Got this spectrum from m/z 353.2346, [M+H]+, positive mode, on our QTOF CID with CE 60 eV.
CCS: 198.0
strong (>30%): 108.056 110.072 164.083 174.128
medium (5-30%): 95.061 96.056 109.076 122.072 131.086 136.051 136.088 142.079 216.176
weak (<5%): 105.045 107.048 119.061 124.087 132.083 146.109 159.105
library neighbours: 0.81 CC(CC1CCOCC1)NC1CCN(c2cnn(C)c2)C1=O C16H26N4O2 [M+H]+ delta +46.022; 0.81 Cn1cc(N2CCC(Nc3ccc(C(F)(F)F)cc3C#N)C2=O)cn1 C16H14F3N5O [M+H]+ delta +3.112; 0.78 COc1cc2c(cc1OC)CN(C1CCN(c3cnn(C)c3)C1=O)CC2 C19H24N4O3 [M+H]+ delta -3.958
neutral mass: 352.2263
formula: C21H28N4O
fragments: 174.128 C12H16N+; 164.083 C8H10N3O+; 110.072 C5H8N3+
name: 3-(7-tert-butyl-1,2,3,4-tetrahydroisoquinolin-2-yl)-1-(1-methyl-1H-pyrazol-4-yl)pyrrolidin-2-one
smiles: c1nn(C)cc1N1CCC(N2CCc3ccc(C(C)(C)C)cc3C2)C1=O
